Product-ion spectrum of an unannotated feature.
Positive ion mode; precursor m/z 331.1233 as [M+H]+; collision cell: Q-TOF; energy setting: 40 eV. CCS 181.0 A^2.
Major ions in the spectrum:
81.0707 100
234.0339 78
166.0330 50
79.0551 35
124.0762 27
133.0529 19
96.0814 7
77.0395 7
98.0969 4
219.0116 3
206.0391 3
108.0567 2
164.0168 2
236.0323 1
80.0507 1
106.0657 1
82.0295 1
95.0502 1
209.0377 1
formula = C16H18N4O2S
groups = methoxy; urea; benzene ring
smiles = COc1cccc(-c2nsc(NC(=O)N3CCC=C(C)C3)n2)c1
